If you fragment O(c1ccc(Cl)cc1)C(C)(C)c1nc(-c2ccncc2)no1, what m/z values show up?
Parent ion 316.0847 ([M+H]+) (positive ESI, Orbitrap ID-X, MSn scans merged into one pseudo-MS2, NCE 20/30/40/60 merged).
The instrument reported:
51.0229 17 | 78.0337 6 (C5H4N+) | 79.0416 3 (C5H5N+) | 105.0446 81 | 120.0555 2 (C6H6N3+) | 121.0396 22 | 160.0868 2 (C9H10N3+) | 174.0662 12 (C9H8N3O+) | 188.0818 12 (C10H10N3O+) | 189.0896 100 (C10H11N3O+) | 316.0853 4 (C16H15ClN3O2+)
